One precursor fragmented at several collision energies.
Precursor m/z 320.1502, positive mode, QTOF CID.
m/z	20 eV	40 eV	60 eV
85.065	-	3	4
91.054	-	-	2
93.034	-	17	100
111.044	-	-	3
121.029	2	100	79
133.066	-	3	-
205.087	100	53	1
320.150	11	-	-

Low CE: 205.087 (C12H13O3+) most intense. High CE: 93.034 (C6H5O+) most intense.
Precursor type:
[M+H]+
Peak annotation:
205.087 C12H13O3+; 121.029 C7H5O2+; 93.034 C6H5O+
State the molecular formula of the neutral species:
C17H21NO5
What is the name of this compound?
1-{3-[(oxolan-2-yl)methoxy]benzoyl}pyrrolidine-2-carboxylic acid
SMILES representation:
O=C(O)C1CCCN1C(=O)c1cccc(OCC2CCCO2)c1
